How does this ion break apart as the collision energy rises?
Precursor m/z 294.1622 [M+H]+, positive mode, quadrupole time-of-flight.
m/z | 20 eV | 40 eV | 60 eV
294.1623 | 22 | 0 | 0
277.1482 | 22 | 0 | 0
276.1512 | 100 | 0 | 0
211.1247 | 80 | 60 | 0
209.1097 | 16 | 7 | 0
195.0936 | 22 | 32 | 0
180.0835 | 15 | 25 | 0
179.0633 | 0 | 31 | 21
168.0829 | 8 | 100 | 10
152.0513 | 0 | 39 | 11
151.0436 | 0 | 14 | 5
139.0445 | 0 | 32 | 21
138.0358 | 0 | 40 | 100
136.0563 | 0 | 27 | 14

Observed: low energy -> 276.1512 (C15H19FN3O+) base peak; high energy -> 138.0358 (C7H5FNO+) base peak.
{"formula": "C15H20FN3O2", "name": "1-[4-(4-fluoro-2-methoxyphenyl)piperazine-1-carbonyl]cyclopropan-1-amine", "smiles": "COc1cc(F)ccc1N1CCN(C(=O)C2(N)CC2)CC1"}
